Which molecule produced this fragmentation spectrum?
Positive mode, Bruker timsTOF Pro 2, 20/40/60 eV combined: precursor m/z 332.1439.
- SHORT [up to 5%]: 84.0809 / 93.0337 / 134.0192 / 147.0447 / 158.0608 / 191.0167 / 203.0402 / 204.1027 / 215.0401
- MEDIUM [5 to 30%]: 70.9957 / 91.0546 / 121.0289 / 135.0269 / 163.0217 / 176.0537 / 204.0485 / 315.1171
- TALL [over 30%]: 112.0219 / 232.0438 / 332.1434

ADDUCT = [M+H]+
FORMULA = C17H21N3O2S
SMILES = Cc1nc(COc2cccc(C(=O)N3CCCC(N)C3)c2)cs1
